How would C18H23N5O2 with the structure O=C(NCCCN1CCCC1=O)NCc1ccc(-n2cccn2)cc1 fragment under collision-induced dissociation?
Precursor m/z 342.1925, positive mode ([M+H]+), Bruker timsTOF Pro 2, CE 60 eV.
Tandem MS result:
174.102 3; 157.076 100; 156.068 3; 145.077 12; 142.053 4; 130.066 45; 128.062 30; 127.055 15; 126.092 33; 117.058 3; 103.055 21; 98.061 68; 90.047 6; 89.039 3; 77.039 4; 70.066 4
Ion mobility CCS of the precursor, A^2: 171.9
